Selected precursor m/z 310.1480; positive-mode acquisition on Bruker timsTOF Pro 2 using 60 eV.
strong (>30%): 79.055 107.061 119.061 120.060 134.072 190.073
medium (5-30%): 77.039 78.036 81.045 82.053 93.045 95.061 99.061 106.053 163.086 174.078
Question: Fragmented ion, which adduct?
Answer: [M+H]+
Question: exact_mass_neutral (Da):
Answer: 309.1401
Question: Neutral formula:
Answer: C14H17F2N5O
Question: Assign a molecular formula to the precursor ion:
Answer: C14H18F2N5O+
Question: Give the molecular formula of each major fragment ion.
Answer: 190.073 C8H8N5O+, 99.061 C6H8F+, 79.055 C6H7+
Question: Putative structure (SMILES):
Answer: c1cnc(-c2cc(NC(=O)C3(C(F)F)CCCC3)[nH]n2)n1C
